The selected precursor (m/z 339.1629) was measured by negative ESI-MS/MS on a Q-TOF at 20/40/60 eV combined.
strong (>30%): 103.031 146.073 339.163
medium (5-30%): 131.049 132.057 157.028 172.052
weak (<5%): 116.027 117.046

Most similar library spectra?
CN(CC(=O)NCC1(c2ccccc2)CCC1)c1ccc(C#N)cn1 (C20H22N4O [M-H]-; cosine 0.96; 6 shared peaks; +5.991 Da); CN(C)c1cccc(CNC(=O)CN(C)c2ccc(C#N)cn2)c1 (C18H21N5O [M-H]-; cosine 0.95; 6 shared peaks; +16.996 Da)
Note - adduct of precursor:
[M-H]-
Possible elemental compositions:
C19H21FN4O (+0.7 ppm), C9H19F3N10O (+1.9 ppm), C11H25FN6O3S (+2.6 ppm), C14H24N6O2S (+6.0 ppm); 43 CHNOPSFCl formulas within 10 ppm
From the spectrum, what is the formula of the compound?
C19H21FN4O
Main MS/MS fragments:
172.052 C9H6N3O-, 146.073 C8H8N3-, 132.057 C7H6N3-
Structure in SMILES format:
c1(F)ccc(C(C)(C)CNC(=O)CN(C)c2ccc(C#N)cn2)cc1
